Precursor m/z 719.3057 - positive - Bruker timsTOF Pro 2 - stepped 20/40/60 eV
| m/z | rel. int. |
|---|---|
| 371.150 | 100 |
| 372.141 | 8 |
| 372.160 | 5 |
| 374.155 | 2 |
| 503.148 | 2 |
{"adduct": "[2M+Na]+", "formula": "C20H20N4O2"}
